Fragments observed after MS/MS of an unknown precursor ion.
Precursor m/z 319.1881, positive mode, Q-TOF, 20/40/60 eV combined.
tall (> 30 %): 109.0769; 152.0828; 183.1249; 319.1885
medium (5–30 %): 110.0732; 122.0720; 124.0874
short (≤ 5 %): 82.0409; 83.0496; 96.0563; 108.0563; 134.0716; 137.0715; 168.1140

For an [M+H]+ ion, the uncharged species has mass 319.1881 - 1.0073 = 318.1808 Da.
24 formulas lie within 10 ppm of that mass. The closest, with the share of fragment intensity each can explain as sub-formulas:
C15H22N6O2 +1.3 ppm, 100%
C12H23FN6O3 -2.3 ppm, 99%
C13H27N4O3P -3.9 ppm, 99%
C15H27FN2O2S +9.7 ppm, 100%
Candidate C15H22N6O2 preferred (+1.3 ppm, RDBE 8); candidates such as C15H27FN2O2S achieve the same coverage only with more heteroatom kinds.
Consistent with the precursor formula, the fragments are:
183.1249 C8H15N4O+, loss of C7H8N2O
152.0828 C7H10N3O+, loss of C8H13N3O
122.0720 C6H8N3+, loss of C9H15N3O2
110.0732 C5H8N3+, loss of C10H15N3O2
109.0769 C6H9N2+, loss of C9H14N4O2
Fragmentation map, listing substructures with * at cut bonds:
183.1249 *N(C)CC1OCCC1c1ncn[nH]1
152.0828 *CC1OCCC1c1ncn[nH]1
110.0732 *CCC(*)c1ncn[nH]1
109.0769 *Cc1c(C)n[nH]c1C
Our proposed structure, Cc1n[nH]c(C)c1CC(=O)N(C)CC1OCCC1c1ncn[nH]1, matches the formula C15H22N6O2.
